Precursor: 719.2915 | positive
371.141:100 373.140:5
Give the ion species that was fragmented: [2M+Na]+. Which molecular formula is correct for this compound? C18H24N2O3S. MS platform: Bruker timsTOF Pro 2. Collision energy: 40 eV. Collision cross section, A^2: 259.3.
